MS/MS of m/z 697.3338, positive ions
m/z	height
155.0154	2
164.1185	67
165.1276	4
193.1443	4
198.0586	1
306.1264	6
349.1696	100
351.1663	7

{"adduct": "[2M+H]+", "formula": "C17H24N4O2S", "fragments": "193.1443 C10H17N4+; 164.1185 C9H14N3+", "groups": "sulfonamide; benzene ring", "smiles": "Cc1ccc(S(=O)(=O)N(C)Cc2nnc3n2CC(C)(C)CC3)cc1", "instrument": "Bruker timsTOF Pro 2", "collision_energy": "60 eV", "ccs": "272.4"}
